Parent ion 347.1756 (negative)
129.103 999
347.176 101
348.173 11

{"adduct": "[M-H]-", "neutral_mass": "348.1831", "formula": "C14H28N4O4S", "fragments": "129.103 C6H13N2O-", "smiles": "CCNC(=O)CN(CC)C(=O)NCC1CCN(S(C)(=O)=O)CC1", "instrument": "Bruker timsTOF Pro 2", "collision_energy": "20 eV", "ccs": "180.3"}
